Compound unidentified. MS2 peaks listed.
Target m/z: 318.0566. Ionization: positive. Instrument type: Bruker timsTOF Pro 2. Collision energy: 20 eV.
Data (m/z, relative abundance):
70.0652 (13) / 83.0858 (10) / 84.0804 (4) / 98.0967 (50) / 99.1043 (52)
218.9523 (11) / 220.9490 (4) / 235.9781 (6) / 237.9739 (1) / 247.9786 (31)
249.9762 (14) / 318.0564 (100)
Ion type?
[M+H]+
Determine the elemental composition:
C13H16ClNO4S
Which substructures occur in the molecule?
carboxylic acid, sulfonamide, benzene ring, aryl chloride
Connectivity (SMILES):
O=C(O)c1ccc(Cl)c(S(=O)(=O)N2CCCCCC2)c1
